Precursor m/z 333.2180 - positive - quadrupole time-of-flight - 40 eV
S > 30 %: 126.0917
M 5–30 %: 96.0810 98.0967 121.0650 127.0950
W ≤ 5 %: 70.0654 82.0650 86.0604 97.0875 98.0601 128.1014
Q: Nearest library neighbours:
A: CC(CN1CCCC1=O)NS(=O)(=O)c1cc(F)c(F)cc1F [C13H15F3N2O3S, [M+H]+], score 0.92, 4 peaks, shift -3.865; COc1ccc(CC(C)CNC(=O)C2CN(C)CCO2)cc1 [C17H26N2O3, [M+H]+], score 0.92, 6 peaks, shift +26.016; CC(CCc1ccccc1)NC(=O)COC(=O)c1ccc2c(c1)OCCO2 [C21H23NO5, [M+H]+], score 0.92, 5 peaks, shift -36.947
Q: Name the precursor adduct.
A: [M+H]+
Q: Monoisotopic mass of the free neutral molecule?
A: 332.2100
Q: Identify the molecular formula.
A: C19H28N2O3
Q: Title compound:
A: 1-(morpholin-4-yl)-N-{2-[4-(propan-2-yloxy)phenyl]ethyl}cyclopropane-1-carboxamide
Q: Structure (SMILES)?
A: CC(C)Oc1ccc(CCNC(=O)C2(N3CCOCC3)CC2)cc1
